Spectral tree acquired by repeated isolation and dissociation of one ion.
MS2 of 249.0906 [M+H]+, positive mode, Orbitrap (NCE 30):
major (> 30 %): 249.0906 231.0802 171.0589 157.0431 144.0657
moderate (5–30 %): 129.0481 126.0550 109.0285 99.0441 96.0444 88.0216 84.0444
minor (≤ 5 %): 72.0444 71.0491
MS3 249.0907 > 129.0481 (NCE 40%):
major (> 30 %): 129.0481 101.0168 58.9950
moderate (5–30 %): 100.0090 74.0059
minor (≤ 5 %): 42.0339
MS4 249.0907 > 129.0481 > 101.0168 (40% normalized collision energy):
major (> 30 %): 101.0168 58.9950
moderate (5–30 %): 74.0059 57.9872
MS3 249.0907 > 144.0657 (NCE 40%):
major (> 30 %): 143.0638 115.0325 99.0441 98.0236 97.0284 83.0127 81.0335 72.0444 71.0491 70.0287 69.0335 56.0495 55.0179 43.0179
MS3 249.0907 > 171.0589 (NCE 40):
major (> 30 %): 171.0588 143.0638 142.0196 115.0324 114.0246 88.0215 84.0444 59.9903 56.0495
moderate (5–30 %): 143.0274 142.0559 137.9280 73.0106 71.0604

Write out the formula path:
C9H17N2O4S+ -(C4H8O4)-> C5H9N2S+ -(C2H4)-> C3H5N2S+
C9H17N2O4S+ -(C3H7NOS)-> C6H10NO3+
C9H17N2O4S+ -(C2H6O3)-> C7H11N2OS+
Write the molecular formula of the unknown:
C9H16N2O4S
Compound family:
Carbohydrates and carbohydrate conjugates
Proposed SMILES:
CCNC1=NC2C(OC(CO)C(O)C2O)S1
